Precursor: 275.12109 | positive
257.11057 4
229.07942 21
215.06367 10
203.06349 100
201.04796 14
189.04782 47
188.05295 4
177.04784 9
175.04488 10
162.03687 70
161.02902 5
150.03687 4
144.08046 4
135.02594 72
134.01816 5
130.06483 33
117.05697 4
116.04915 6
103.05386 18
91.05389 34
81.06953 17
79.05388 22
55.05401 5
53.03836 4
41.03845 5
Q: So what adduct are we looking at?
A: [M+H]+
Q: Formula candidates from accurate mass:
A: C15H18N2OS (-0.6 ppm), C9H17F3N2O4 (-0.8 ppm), C7H20ClFN6S (-1.7 ppm), C11H21ClF2O3 (-3.3 ppm), C10H18F4N2S (+4.1 ppm); 11 CHNOPSFCl formulas within 5 ppm
Q: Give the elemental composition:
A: C15H18N2OS
Q: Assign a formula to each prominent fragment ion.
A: 203.06349 C11H11N2S+; 189.04782 C10H9N2S+; 162.03687 C9H8NS+
Q: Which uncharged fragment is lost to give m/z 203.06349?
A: C4H8O
Q: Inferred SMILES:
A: OC1CCCN(c2ncc(-c3ccccc3)s2)CC1
Q: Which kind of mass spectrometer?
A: Orbitrap ID-X
Q: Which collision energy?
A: 60% (normalized)
